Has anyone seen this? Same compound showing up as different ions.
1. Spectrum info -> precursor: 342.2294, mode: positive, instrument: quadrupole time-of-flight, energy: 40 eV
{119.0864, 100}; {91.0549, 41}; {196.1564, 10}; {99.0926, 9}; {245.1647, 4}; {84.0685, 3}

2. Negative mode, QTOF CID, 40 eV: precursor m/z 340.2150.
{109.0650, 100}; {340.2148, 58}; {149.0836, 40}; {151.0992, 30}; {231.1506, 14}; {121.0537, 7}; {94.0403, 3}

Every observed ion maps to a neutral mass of 341.2221 from 342.2294 as [M+H]+; 341.2223 from 340.2150 as [M-H]-.
Q: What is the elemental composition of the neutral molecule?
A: C19H27N5O
Q: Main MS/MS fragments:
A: from the [M+H]+ precursor, 245.1647 C15H21N2O+, 196.1564 C9H18N5+, 119.0864 C9H11+, 99.0926 C5H11N2+
Q: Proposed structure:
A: n1[nH]c(CC)nc1CN1CCN(C(=O)C(C)(C)c2ccccc2)CC1
